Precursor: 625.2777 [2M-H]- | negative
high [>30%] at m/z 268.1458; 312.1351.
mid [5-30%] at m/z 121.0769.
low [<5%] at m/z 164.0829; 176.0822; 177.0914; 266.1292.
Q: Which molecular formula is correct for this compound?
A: C17H19N3O3
Q: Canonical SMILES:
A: C(c1ccccc1)C(NC(=O)c1cc(C)nnc1CC)C(=O)O
Q: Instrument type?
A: Bruker timsTOF Pro 2
Q: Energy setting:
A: 20/40/60 eV combined
Q: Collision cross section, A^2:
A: 253.3
